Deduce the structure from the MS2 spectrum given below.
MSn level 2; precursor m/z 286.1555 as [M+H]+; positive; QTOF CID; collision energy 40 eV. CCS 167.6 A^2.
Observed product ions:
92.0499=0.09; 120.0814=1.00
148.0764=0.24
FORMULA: C16H19N3O2
GROUPS: amide; alcohol; pyridine
NAME: N-{[6-(hydroxymethyl)pyridin-2-yl]methyl}-4-(pyridin-2-yl)butanamide
SMILES: O=C(CCCc1ccccn1)NCc1cccc(CO)n1
